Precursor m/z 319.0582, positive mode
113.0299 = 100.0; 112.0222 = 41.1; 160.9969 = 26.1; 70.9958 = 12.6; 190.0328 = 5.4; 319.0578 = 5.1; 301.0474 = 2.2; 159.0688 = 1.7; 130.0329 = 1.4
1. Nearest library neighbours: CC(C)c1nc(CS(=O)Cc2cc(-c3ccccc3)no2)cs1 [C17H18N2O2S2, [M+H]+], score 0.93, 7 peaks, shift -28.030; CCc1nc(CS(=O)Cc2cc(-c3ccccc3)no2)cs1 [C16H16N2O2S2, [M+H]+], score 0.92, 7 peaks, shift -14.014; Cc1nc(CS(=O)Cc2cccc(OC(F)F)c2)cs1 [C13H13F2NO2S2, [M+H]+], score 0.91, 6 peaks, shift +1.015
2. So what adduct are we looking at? [M+H]+
3. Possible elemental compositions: C15H14N2O2S2 (+3.9 ppm), C10H20FO4PS2 (-4.8 ppm), C10H12FN4O5P (-6.3 ppm), C16H11FO6 (-9.6 ppm); 90 CHNOPSFCl formulas within 10 ppm
4. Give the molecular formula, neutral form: C15H14N2O2S2
5. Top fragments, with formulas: 190.0328 C10H8NOS+, 160.9969 C5H7NOS2+, 113.0299 C5H7NS+, 112.0222 C5H6NS+
6. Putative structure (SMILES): Cc1nc(CS(=O)Cc2cc(-c3ccccc3)no2)cs1
7. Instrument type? Bruker timsTOF Pro 2
8. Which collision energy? stepped 20/40/60 eV
9. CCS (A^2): 165.0
